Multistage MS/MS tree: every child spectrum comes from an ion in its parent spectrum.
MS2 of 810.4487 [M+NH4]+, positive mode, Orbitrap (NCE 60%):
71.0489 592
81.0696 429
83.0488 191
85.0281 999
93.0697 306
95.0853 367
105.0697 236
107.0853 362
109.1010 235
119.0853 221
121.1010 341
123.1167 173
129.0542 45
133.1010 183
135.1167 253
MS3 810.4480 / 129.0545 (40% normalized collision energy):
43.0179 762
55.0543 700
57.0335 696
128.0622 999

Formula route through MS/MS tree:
C38H68NO17+, minus C32H59NO14 gives C6H9O3+
formula: C38H64O17
smiles: CC1OC(OC2C(CO)OC(OC3CCC4(C)C5CCC(C)(C(CO)OC6OC(CO)C(O)C(O)C6O)CC5=CCC4C3(C)C)C(O)C2O)C(O)C(O)C1O
